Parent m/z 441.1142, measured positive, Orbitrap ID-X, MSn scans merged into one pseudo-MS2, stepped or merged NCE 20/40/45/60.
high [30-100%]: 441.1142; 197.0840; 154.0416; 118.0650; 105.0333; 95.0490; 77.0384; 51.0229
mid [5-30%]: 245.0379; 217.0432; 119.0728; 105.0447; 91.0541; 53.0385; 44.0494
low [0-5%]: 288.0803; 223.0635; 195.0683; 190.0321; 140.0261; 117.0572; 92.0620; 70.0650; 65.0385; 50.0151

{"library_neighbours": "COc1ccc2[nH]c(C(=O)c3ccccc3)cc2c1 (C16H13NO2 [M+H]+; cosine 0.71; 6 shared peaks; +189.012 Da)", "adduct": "[M+H]+", "neutral_mass": "440.1074", "formula": "C22H21ClN4O2S", "precursor_ion": "C22H22ClN4O2S+", "fragments": "197.0840 C10H14ClN2+, 154.0416 C8H9ClN+, 119.0728 C8H9N+, 118.0650 C8H8N+, 105.0333 C7H5O+, 95.0490 C6H7O+, 77.0384 C6H5+, 51.0229 C4H3+", "diagnostic_ions": "105.0333 = benzoyl; 77.0384 = phenyl", "rdbe": "14", "smiles": "O=C(Nc1nc(CC(=O)N2CCN(c3ccccc3Cl)CC2)cs1)c1ccccc1"}
